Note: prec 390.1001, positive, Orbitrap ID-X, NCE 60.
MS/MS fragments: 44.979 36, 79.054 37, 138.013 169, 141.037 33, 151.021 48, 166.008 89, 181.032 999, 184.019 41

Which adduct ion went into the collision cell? [M+H]+
So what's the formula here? C19H19NO6S
Propose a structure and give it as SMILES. c1c(C(=O)OC)ccc(C(=O)OC)c1NC(=O)c1ccc(SC)cc1OC
